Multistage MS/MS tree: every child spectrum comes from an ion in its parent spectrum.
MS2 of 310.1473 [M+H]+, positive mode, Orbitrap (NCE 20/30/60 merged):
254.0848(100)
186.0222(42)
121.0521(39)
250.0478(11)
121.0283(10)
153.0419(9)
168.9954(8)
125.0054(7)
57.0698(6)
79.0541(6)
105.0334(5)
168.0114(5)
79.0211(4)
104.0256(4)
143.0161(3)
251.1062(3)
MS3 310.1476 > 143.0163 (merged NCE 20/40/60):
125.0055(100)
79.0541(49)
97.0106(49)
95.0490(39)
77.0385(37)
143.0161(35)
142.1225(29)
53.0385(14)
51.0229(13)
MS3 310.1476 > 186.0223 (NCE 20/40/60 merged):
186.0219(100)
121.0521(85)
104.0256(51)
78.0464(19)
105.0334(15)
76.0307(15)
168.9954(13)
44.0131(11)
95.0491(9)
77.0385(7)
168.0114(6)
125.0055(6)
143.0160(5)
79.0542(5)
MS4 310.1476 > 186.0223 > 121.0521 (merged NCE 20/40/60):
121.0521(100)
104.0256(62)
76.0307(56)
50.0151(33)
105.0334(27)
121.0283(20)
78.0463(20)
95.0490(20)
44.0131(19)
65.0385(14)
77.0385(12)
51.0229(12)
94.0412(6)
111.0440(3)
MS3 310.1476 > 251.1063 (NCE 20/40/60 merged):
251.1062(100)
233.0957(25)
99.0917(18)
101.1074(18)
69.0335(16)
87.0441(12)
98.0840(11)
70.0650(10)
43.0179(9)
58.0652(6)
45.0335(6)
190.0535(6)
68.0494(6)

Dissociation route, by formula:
C16H24NO3S+ -(C10H17NO)-> C6H7O2S+
C16H24NO3S+ -(C9H16)-> C7H8NO3S+ -(HO2S)-> C7H7NO+
formula	C16H23NO3S
smiles	CC(C)(C)NC(=O)c1ccc(S(=O)(=O)C2CCCC2)cc1
